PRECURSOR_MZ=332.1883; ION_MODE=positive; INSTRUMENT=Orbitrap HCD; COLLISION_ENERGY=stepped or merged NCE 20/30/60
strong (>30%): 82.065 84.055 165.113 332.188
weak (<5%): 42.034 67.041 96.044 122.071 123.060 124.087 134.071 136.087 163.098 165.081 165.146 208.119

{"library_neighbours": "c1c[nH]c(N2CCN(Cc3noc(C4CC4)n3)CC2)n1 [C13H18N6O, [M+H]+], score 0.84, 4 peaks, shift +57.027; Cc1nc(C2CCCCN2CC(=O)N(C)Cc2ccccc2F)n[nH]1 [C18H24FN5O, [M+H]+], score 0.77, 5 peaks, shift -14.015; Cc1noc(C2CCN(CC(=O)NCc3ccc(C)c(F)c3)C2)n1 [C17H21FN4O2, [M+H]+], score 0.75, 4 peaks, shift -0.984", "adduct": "[M+H]+", "neutral_mass": "331.1808", "formula": "C17H22FN5O", "fragments": "165.113 C8H13N4+; 136.087 C7H10N3+; 123.060 C8H8F+; 84.055 C3H6N3+; 82.065 C5H8N+", "smiles": "C1(c2n[nH]c(C)n2)CCN(CC(=O)NCc2ccc(C)c(F)c2)C1"}
